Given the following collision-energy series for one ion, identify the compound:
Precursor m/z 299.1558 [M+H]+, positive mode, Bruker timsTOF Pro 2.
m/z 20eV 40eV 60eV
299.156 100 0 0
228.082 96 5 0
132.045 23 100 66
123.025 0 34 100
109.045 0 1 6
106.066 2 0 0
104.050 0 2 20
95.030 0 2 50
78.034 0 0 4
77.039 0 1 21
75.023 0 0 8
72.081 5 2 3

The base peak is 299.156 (C18H20FN2O+) when the collision energy is low and 123.025 (C7H4FO+) when it is high.
Q: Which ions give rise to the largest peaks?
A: 228.082 C14H11FNO+, 132.045 C8H6NO+, 123.025 C7H4FO+, 95.030 C6H4F+, 77.039 C6H5+
Q: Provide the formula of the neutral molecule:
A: C18H19FN2O
Q: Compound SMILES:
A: O=C(Nc1ccccc1CN1CCCC1)c1ccccc1F
Q: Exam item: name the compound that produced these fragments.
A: 2-fluoro-N-{2-[(pyrrolidin-1-yl)methyl]phenyl}benzamide
